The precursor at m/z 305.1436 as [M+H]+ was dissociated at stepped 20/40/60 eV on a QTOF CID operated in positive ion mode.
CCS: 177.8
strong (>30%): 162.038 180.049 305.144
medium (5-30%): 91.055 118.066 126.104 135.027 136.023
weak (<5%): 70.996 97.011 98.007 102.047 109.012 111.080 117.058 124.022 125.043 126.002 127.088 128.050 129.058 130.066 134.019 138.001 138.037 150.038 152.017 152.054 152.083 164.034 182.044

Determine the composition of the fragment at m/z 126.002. C5H4NOS+. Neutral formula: C15H20N4OS. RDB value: 8. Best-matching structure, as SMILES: Cc1nn(C)c(NC(=O)c2scnc2C2CCCC2)c1C.
